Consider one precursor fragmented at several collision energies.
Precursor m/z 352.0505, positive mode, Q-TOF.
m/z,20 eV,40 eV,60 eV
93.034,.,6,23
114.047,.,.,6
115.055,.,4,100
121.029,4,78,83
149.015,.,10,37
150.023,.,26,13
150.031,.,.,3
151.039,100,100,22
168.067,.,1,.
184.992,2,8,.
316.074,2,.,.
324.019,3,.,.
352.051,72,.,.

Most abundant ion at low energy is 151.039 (C8H7O3+); at high energy it is 115.055 (C9H7+).
{"adduct": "[M+H]+", "fragments": "151.039 C8H7O3+, 150.023 C9H7Cl+, 149.015 C9H6Cl+, 121.029 C7H5O2+, 115.055 C9H7+, 93.034 C6H5O+", "formula": "C17H15Cl2NO3", "smiles": "O=C(NC1(c2c(Cl)cccc2Cl)CC1)c1occ2c1CCOC2"}
